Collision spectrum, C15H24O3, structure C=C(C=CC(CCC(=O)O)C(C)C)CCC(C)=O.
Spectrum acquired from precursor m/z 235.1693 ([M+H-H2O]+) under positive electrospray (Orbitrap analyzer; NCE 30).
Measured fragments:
TALL [30-100%] at m/z 55.054 81.070 93.070 95.085 107.085 119.085 121.101 133.101 159.117 175.148.
MEDIUM [5-30%] at m/z 85.064 157.101.
